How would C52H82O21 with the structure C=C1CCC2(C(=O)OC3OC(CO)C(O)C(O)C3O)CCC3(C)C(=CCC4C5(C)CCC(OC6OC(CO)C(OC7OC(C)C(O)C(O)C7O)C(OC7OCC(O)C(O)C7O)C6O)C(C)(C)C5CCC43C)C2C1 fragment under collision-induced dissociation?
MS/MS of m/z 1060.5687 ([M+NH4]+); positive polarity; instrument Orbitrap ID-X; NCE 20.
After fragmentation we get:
large (over 30%): 85.028, 129.054, 147.065, 243.086, 279.108, 309.118, 423.326
medium (5 to 30%): 71.049, 97.028, 111.044, 115.039, 127.039, 163.060, 191.179, 225.076, 255.085, 259.081, 261.097, 273.097, 295.104
